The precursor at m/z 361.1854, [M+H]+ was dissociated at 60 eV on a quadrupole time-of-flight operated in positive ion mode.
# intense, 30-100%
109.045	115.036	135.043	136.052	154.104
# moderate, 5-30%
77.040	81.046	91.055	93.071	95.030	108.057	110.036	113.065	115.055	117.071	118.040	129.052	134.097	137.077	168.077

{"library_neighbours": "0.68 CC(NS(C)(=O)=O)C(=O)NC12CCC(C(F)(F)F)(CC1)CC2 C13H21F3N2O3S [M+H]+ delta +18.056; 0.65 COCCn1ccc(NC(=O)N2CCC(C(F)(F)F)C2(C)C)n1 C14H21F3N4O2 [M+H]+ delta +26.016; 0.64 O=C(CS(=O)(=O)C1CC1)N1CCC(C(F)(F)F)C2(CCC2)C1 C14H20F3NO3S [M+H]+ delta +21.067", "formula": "C16H23F3N4O2", "fragments": "168.077 C7H10N3O2+, 135.043 C6H6F3+, 118.040 C6H4N3+, 109.045 C7H6F+", "smiles": "COCCn1ccc(NC(=O)N2CCC(C(F)(F)F)C3(CCC3)C2)n1"}
